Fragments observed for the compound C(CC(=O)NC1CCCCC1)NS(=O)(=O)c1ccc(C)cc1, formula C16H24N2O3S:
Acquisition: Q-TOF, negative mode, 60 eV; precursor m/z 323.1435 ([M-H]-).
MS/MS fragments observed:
| m/z | intensité | attribution |
| ----- | ----- | ----- |
| 79.980 | 33 | H2NO2S- |
| 104.050 | 9 |  |
| 106.066 | 100 | C7H8N- |
| 122.097 | 12 | C8H12N- |
| 140.108 | 25 | C8H14NO- |
| 170.024 | 11 |  |
| 170.029 | 44 | C7H8NO2S- |
| 170.039 | 9 |  |
